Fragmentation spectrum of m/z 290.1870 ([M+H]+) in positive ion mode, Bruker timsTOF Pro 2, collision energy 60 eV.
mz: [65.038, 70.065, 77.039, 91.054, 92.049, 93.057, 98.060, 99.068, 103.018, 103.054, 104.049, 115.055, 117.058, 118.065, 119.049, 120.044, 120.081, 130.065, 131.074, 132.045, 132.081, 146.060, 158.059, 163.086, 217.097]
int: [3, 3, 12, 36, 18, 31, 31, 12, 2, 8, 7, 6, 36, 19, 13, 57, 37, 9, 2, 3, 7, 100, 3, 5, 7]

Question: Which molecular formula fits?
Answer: C16H23N3O2
Question: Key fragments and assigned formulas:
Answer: 146.060 C9H8NO+, 120.081 C8H10N+, 120.044 C7H6NO+, 117.058 C8H7N+, 93.057 C6H7N+
Question: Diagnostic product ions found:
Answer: 77.039 = phenyl
Question: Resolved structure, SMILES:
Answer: CN1CCC(Nc2ccc(C(=O)NC(C)(C)C)cc2)C1=O
